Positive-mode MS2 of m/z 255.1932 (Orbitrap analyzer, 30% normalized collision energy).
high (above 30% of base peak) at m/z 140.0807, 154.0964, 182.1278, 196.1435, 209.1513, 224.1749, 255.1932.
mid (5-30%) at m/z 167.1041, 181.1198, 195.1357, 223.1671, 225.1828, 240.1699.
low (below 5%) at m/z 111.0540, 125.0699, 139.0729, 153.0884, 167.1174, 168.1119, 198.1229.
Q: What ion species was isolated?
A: [M+H]+
Q: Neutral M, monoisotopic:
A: 254.1855
Q: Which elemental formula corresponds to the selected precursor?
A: C11H23N6O+
Q: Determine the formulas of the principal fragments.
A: 224.1749 C10H20N6+, 223.1671 C10H19N6+, 209.1513 C9H17N6+, 167.1041 C6H11N6+, 140.0807 C4H8N6+
Q: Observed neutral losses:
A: CH4O (methanol) to 223.1671
Q: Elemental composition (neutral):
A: C11H22N6O
Q: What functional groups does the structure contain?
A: aniline nitrogen
Q: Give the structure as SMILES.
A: CCCNc1nc(NCCC)nc(N(C)OC)n1
